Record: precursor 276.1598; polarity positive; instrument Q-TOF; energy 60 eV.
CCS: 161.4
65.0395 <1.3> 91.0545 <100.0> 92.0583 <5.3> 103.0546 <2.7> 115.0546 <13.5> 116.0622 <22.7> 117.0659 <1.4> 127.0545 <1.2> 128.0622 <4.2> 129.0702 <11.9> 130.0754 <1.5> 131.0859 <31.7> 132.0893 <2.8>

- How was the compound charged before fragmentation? [M+H]+
- Exact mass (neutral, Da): 275.1521
- Deduce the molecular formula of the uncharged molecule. C16H21NO3
- What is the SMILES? CC(NC(=O)C1CCc2ccccc2C1)C(C)C(=O)O
